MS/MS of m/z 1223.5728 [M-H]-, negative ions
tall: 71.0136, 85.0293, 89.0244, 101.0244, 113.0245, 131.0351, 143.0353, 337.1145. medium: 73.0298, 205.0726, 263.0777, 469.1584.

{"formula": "C57H92O28", "fragments": "337.1145 C13H21O10-; 143.0353 C6H7O4-; 131.0351 C5H7O4-; 113.0245 C5H5O3-; 101.0244 C4H5O3-; 89.0244 C3H5O3-; 85.0293 C4H5O2-; 71.0136 C3H3O2-", "diagnostic_ions": "113.0245 = hexuronic-acid or hexose ring fragment", "rdbe": "12", "class": "Prenol lipids / Terpene glycosides", "groups": "ester, alcohol, glycoside", "smiles": "CC1OC(OC2C(OC(=O)C34CCC(C)(C)CC3C3=CCC5C6(C)CC(O)C(OC7OC(CO)C(O)C(O)C7O)C(CO)(CO)C6CCC5(C)C3(C)CC4O)OCC(O)C2O)C(O)C(O)C1OC1OCC(O)C(OC2OCC(O)(CO)C2O)C1O", "name": "Platycodin D", "main_family": "Campanulaceae", "instrument": "Orbitrap ID-X", "collision_energy": "NCE 45%"}
